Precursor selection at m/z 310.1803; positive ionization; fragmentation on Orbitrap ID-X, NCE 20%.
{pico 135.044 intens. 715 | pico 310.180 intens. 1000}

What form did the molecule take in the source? [M+H]+
Candidate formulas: C20H23NO2 (+0.5 ppm), C15H26F3NS (-2.5 ppm), C15H23F4NO (+4.7 ppm); 11 CHNOPSFCl formulas within 5 ppm
What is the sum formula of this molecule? C20H23NO2
Formula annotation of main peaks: 135.044 C8H7O2+
Which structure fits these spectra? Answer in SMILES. COc1ccccc1C(=O)N1CCC(Cc2ccccc2)CC1
